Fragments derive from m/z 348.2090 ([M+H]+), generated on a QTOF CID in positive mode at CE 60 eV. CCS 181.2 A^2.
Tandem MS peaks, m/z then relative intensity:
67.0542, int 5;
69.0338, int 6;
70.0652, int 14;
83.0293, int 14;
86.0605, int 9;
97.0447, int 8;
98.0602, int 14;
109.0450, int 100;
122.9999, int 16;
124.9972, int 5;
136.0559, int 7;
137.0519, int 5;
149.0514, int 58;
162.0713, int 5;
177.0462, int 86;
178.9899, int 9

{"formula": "C19H26FN3O2", "smiles": "Cc1ccc(-c2noc(CCCN3CCCC(CO)CC3)n2)cc1F", "name": "(1-{3-[3-(3-fluoro-4-methylphenyl)-1,2,4-oxadiazol-5-yl]propyl}azepan-4-yl)methanol"}
